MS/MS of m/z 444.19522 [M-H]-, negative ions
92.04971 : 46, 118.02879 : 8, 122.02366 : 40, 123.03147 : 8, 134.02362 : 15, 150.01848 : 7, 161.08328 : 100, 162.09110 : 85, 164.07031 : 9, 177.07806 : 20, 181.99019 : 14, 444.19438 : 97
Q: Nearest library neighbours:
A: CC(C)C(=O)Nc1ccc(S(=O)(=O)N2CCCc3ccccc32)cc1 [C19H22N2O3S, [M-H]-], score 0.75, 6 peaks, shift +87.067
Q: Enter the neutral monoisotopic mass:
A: 445.2035
Q: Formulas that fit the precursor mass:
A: C18H32ClN7O2S (-0.4 ppm), C25H32ClNO4 (+1.1 ppm), C15H27N9O7 (-1.9 ppm), C23H31N3O4S (-2.3 ppm), C19H27N9O2S (+3.7 ppm); 70 CHNOPSFCl formulas within 5 ppm
Q: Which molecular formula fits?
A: C23H31N3O4S
Q: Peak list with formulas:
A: 181.99019 C7H4NO3S-; 162.09110 C10H12NO-; 118.02879 C7H4NO-; 92.04971 C6H6N-
Q: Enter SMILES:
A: CC(C)C(=O)Nc1ccc(S(=O)(=O)NCCCN2CCOC(c3ccccc3)C2)cc1
Q: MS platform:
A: Orbitrap ID-X
Q: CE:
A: stepped or merged NCE 20/60
